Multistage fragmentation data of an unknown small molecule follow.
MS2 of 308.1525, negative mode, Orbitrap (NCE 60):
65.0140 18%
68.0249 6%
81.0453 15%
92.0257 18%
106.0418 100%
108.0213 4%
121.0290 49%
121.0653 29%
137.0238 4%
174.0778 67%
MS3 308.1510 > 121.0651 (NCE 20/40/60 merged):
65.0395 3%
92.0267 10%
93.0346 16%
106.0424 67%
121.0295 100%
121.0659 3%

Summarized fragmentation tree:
C17H18N5O- -(C9H9N5)-> C8H9O-
{"adduct": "[M-H]-", "formula": "C17H19N5O", "name": "N-[2-(3-methoxyphenyl)ethyl]-6-(2-methyl-1H-imidazol-1-yl)pyrimidin-4-amine", "smiles": "COc1cccc(CCNc2cc(-n3ccnc3C)ncn2)c1"}
